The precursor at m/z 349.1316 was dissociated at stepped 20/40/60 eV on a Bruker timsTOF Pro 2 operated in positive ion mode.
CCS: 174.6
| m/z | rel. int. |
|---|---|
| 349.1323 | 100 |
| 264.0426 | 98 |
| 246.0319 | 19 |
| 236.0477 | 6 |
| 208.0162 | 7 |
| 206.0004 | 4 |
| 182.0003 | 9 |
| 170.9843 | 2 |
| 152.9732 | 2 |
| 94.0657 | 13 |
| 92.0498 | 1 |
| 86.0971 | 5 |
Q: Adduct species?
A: [M+H]+
Q: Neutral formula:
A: C14H19F3N4OS
Q: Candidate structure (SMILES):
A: C(F)(F)(F)c1nnc(N2CCC(C(=O)N3CCCCC3)CC2)s1
